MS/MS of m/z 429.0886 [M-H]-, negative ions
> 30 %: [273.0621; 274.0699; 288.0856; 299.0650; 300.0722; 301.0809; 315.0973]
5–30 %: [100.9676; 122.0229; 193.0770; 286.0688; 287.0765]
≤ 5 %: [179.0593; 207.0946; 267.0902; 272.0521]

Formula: C22H17F3N2O2S
Smiles: CN1CC(=Cc2ccc(SC(F)(F)F)cc2)c2nc3ccccc3c(C(=O)O)c2C1
Instrument: Bruker timsTOF Pro 2
Collision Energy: 60 eV
Ccs: 208.2
